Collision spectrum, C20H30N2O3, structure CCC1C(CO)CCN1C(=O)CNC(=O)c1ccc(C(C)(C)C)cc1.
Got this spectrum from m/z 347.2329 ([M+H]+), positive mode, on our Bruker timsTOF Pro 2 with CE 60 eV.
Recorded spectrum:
pic 91.055 intensité 0.17 / pic 105.070 intensité 0.21 / pic 118.079 intensité 0.32 / pic 130.123 intensité 0.08 / pic 133.102 intensité 0.11 / pic 146.074 intensité 0.31 / pic 161.097 intensité 1.00
Collision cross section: 197.2
